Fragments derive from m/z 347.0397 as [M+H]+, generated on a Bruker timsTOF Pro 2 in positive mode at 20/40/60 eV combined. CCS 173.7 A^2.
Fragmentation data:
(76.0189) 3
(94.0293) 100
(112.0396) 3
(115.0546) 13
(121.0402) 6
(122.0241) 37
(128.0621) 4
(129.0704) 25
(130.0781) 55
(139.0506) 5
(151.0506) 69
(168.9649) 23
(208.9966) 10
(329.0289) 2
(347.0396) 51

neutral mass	346.0317
formula	C16H15BrN2O2
rdbe	10
smiles	O=C(c1cc(O)ccn1)N1CC(Cc2ccccc2Br)C1
